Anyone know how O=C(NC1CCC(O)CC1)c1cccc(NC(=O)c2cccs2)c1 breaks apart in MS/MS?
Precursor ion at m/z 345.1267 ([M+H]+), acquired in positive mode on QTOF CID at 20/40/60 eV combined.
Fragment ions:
345.1274:21 [C18H21N2O3S+] / 327.1164:28 [C18H19N2O2S+] / 247.0541:17 [C12H11N2O2S+] / 232.0243:8 / 230.0276:100 [C12H8NO2S+] / 169.0526:8 [C11H7NO+] / 110.9908:57 [C5H3OS+] / 81.0702:9 [C6H9+]
Ion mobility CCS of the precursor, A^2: 190.9
